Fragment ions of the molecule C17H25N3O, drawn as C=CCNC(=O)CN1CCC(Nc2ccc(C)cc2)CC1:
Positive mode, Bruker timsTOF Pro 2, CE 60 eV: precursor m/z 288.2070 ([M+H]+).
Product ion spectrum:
96.082 100
70.066 38
144.082 19
68.049 15
84.081 15
145.088 13
80.050 12
130.066 10
82.066 9
94.066 8
105.071 6
131.075 6
81.057 6
91.054 5
69.070 4
67.054 4
132.079 4
160.114 4
98.097 3
158.097 3
